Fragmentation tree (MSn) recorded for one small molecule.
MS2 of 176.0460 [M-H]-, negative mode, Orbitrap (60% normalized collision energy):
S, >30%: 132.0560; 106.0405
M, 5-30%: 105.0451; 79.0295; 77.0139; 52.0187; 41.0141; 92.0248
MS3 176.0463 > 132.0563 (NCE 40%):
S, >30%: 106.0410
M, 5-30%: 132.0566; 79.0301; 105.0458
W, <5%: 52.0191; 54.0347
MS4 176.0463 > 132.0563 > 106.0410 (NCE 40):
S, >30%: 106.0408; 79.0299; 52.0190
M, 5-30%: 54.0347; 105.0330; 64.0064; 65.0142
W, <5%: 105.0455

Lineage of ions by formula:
C8H6N3O2- -(CO2)-> C7H6N3- -(C2H2)-> C5H4N3-
1. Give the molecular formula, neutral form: C8H7N3O2
2. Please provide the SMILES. Cc1nc2ncccn2c1C(=O)O
